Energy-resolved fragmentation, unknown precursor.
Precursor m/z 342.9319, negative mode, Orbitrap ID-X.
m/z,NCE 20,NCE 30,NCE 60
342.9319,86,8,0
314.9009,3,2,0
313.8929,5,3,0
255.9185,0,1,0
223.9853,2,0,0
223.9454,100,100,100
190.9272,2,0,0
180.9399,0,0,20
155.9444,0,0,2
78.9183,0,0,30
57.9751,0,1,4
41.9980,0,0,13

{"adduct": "[M-H]-", "fragments": "180.9399 C6H2BrN2-, 78.9183 Br-, 41.9980 CNO-", "formula": "C10H9BrN4OS2", "smiles": "CCSc1nnc(NC(=O)c2cncc(Br)c2)s1"}
